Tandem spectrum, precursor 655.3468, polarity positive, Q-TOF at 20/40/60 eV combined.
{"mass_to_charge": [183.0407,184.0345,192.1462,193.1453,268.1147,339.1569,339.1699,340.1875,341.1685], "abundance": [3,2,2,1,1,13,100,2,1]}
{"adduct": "[2M+Na]+", "formula": "C18H24N2O3"}
